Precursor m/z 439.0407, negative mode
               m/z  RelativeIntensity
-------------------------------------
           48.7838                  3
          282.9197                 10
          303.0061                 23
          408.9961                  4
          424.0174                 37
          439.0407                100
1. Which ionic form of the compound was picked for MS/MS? [M-H]-
2. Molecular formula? C20H17BrN4O3
3. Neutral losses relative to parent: CH3 (a methyl radical) to 424.0174
4. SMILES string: COc1ccc(Nc2c(-c3ccccc3O)nc3cnc(Br)cn23)cc1OC
5. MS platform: Orbitrap ID-X
6. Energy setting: NCE 20
